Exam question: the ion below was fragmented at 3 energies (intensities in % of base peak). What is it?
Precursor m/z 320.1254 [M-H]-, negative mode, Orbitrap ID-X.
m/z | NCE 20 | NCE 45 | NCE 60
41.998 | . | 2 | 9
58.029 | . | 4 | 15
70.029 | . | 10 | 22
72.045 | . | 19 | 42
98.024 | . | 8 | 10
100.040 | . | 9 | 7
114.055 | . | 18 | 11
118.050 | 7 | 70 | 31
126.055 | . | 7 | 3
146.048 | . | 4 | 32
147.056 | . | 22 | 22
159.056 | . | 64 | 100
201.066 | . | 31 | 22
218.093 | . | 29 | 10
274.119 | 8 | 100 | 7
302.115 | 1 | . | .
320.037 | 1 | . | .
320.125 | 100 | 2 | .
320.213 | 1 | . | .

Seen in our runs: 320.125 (C15H18N3O5-) tops the low-energy scan, 159.056 (C9H7N2O-) tops the high-energy scan.
Q: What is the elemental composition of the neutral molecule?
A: C15H19N3O5
Q: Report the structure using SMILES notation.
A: CC(O)(CNC(=O)CCCc1ccc2[nH]c(=O)[nH]c2c1)C(=O)O
